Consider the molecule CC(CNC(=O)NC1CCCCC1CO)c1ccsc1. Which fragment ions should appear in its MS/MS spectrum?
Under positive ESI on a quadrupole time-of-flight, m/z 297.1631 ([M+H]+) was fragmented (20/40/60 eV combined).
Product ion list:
Mass: 130.123 95.086 125.043 97.011 142.069 297.164 93.070 279.153
RA: 100 56 40 38 35 20 5 2
ann: [C7H16NO+] [C7H11+] [C7H9S+] [C5H5S+] [C7H12NS+] [C15H25N2O2S+] [C7H9+] [C15H23N2OS+]
